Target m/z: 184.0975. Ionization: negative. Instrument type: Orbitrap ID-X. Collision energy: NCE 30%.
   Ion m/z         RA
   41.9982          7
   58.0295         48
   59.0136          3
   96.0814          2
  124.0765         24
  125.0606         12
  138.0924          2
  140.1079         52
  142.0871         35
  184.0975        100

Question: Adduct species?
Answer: [M-H]-
Question: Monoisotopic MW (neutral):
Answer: 185.1052
Question: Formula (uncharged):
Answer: C9H15NO3
Question: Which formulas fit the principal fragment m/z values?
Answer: 142.0871 C7H12NO2-; 140.1079 C8H14NO-; 58.0295 C2H4NO-
Question: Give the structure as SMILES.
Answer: CC(=O)NC1CCC(C(=O)O)CC1
